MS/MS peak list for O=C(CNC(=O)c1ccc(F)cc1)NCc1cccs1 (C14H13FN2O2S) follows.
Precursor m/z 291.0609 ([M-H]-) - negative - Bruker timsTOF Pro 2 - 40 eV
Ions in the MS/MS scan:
- 95.031 <100>
- 82.997 <84>
- 112.023 <38>
- 134.041 <32>
- 178.031 <19>
- 150.035 <15>
- 152.052 <14>
- 138.036 <14>
- 114.035 <10>
- 195.024 <6>
- 98.013 <4>
- 120.026 <3>
- 123.025 <2>
